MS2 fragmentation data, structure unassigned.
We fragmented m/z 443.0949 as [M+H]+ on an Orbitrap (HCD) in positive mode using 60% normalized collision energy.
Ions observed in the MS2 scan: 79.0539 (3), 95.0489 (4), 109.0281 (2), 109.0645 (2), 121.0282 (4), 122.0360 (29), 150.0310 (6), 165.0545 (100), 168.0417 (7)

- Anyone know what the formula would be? C21H19ClN4O3S
- SMILES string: O=C(c1cccc(OC)c1OC)N(CCn1cccn1)c1nc2c(Cl)cccc2s1
